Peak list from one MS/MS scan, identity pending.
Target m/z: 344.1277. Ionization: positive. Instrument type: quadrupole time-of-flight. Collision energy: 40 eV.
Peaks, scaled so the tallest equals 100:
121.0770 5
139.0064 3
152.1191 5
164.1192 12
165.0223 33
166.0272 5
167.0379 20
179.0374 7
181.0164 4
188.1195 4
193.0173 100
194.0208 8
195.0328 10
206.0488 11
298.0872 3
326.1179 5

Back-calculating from [M+H]+, 344.1277 - 1.0073 yields a neutral mass of 343.1204 Da.
Mass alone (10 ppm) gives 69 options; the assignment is C17H18ClN5O, error +1.3 ppm, RDBE 11.
Consistent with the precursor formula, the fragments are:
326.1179 C17H17ClN5+, loss of water (H2O)
206.0488 C10H9ClN3+, loss of C7H10N2O
195.0328 C9H8ClN2O+, loss of C8H11N3
193.0173 C9H6ClN2O+, loss of C8H13N3
167.0379 C8H8ClN2+, loss of C9H11N3O
165.0223 C8H6ClN2+, loss of C9H13N3O
152.1191 C8H14N3+, loss of C9H5ClN2O
Substructure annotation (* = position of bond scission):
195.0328 *Cc1cc(=O)n2cc(Cl)ccc2n1
193.0173 *Cc1cc(=O)n2cc(Cl)ccc2n1
152.1191 *N1CCC(c2cn[nH]c2)CC1
Solution: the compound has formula C17H18ClN5O and SMILES O=c1cc(CN2CCC(c3cn[nH]c3)CC2)nc2ccc(Cl)cn12.
